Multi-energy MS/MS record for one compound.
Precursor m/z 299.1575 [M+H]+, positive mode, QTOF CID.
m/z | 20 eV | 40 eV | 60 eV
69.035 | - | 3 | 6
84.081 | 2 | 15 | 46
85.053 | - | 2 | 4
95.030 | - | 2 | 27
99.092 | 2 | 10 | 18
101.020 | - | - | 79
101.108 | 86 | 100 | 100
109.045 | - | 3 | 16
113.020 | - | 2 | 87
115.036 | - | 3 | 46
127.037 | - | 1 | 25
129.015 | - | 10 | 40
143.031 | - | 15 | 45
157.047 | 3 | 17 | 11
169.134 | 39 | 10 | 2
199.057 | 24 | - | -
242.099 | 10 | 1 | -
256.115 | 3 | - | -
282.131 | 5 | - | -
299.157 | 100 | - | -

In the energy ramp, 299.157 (C15H21F2N2O2+) starts as the base peak and 101.108 (C5H13N2+) ends as it.
FRAGMENTS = 199.057 C10H9F2O2+; 169.134 C9H17N2O+; 157.047 C8H7F2O+; 143.031 C7H5F2O+; 129.015 C6H3F2O+; 127.037 C7H5F2+; 115.036 C6H5F2+; 113.020 C6H3F2+
FORMULA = C15H20F2N2O2
SMILES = C1C(C)NCCN1C(=O)CCCOc1ccc(F)cc1F
